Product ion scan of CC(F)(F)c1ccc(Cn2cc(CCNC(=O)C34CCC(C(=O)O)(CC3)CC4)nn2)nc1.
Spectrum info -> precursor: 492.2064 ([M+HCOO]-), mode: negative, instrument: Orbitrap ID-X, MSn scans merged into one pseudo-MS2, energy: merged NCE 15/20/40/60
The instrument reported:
intermediate (5 to 30%) at m/z 66.0346, 189.0831, 196.0976 [C10H14NO3-], 209.1055, 406.1884 [C22H24N5O3-], 426.1947 [C22H25FN5O3-].
dominant (over 30%) at m/z 169.0768, 446.2009 [C22H26F2N5O3-].
